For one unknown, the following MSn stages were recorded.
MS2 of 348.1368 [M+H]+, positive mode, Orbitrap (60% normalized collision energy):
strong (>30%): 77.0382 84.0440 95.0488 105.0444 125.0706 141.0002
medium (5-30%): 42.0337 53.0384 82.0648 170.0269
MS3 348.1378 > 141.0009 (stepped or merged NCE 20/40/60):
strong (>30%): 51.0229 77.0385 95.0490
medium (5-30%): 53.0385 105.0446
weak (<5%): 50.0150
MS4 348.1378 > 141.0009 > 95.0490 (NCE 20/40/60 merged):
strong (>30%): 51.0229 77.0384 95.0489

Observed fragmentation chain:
C17H22N3O3S+ -(C11H17N3O)-> C6H5O2S+
Identify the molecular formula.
C17H21N3O3S
Suggested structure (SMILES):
C1CN(S(=O)(=O)c2ccccc2)CCC1Oc1cc(C)nc(C)n1
